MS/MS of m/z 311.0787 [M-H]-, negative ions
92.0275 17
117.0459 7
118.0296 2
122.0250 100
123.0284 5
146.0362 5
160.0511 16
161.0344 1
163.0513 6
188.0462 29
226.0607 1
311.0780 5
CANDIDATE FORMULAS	C15H12N4O4 (+0.4 ppm), C9H17ClN4O6 (+7.4 ppm), C15H13ClN6 (-9.8 ppm); 56 CHNOPSFCl formulas within 10 ppm
FORMULA	C15H12N4O4
RDBE	12
SMILES	C(=O)(Nc1ncnc2oc(C)c(C)c12)c1ccc([N+](=O)[O-])cc1
INSTRUMENT	Bruker timsTOF Pro 2
COLLISION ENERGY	40 eV
CCS	171.5
